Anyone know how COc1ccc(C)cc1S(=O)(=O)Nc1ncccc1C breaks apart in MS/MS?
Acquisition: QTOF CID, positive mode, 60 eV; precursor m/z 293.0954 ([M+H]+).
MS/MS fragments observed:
30-100%: m/z 80.0507 [C5H6N+] 91.0553 [C7H7+] 108.0693 [C6H8N2+]
5-30%: m/z 77.0398 [C6H5+] 81.0588 91.0426 [C6H5N+] 105.0344 [C7H5O+] 107.0613 [C6H7N2+] 183.0925 211.0874
0-5%: m/z 182.0844 197.1074
Collision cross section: 163.2
